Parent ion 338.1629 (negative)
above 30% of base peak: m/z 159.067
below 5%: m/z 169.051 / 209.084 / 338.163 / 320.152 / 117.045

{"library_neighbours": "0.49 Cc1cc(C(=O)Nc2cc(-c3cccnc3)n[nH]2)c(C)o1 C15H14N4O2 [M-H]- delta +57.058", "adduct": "[M-H]-", "neutral_mass": "339.1695", "candidate_formulas": "C15H30FNO2S2 (-0.1 ppm), C18H21N5O2 (+1.9 ppm), C13H22ClN9 (+4.4 ppm), C15H25N5O2S (-8.0 ppm), C11H26N5O5P (+8.9 ppm); 34 CHNOPSFCl formulas within 10 ppm", "formula": "C18H21N5O2", "smiles": "O=C(Nc1ccccc1-c1nnc[nH]1)C1CC(=O)N(C2CCCC2)C1", "instrument": "Bruker timsTOF Pro 2", "collision_energy": "40 eV", "ccs": "182.7"}
